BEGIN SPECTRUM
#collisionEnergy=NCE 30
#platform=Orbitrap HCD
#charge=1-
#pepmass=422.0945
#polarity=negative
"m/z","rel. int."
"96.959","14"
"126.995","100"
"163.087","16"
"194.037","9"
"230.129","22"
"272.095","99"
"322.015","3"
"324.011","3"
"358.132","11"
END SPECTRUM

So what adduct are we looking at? [M-H]-
Which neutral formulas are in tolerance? C19H22ClN3O4S (-0.4 ppm), C11H17F4N5O8 (+1.1 ppm), C16H23ClFN3O5S (-3.1 ppm), C17H21N5O4S2 (-4.1 ppm); 113 CHNOPSFCl formulas within 5 ppm
So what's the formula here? C19H22ClN3O4S
Fragment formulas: 358.132 C19H21ClN3O2-, 230.129 C13H16N3O-, 96.959 HO4S-
NEUTRAL_LOSSES: O2S (sulfur dioxide) to 358.132
Molecular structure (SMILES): Cc1cc2c(cc1NC(=O)C(C)(C)Oc1ccc(Cl)cc1)N(C)S(=O)(=O)N2C
